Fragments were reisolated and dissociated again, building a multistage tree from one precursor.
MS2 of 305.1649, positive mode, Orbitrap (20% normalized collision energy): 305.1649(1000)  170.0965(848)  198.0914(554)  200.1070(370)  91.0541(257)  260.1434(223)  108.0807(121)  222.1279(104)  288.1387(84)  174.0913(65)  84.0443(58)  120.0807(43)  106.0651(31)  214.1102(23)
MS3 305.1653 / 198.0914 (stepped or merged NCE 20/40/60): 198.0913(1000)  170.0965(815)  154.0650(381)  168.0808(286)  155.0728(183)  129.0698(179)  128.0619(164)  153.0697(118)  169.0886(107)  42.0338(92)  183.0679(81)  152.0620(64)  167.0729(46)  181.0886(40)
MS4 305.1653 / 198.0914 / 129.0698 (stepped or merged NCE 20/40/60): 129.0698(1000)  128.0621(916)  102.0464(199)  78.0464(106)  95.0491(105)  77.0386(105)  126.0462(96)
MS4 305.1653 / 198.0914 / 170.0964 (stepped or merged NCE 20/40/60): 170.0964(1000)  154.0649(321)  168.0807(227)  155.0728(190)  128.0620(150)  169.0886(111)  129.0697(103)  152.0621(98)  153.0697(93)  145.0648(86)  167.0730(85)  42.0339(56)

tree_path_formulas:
C20H21N2O+, minus C7H9N gives C13H12NO+, minus C3H3NO gives C10H9+
C20H21N2O+, minus C7H9N gives C13H12NO+, minus CO gives C12H12N+
Which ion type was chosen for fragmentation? [M+H]+
Give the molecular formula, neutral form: C20H20N2O
Output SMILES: Cc1[nH]c2ccccc2c1C1CCC(=O)N1Cc1ccccc1
What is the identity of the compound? 1-benzyl-5-(2-methyl-1H-indol-3-yl)-2-pyrrolidinone
